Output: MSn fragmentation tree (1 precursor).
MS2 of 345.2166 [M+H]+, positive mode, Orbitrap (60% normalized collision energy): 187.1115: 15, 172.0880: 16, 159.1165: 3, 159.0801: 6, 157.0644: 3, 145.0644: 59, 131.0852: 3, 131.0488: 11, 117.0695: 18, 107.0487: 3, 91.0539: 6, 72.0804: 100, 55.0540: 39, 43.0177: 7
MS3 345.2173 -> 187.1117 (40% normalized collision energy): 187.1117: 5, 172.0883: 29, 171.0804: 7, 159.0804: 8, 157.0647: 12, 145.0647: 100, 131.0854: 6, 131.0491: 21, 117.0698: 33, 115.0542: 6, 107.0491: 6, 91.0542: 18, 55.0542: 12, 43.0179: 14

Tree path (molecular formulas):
C20H29N2O3+ -(C7H14N2O2)-> C13H15O+
FORMULA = C20H28N2O3
SMILES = Cc1c(C(NC(=O)NC2CCC(O)CC2)C(C)C)oc2ccccc12
